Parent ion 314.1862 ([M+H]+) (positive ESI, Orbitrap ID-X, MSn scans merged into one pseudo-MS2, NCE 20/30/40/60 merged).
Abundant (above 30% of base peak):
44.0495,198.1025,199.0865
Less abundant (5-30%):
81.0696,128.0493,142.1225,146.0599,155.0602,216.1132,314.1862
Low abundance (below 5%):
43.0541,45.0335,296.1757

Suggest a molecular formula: C18H23N3O2. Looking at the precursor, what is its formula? C18H24N3O2+. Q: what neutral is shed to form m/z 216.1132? C6H10O. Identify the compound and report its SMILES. CC(C)CCC(=O)NCCNC(=O)c1ccc2ccccc2n1.
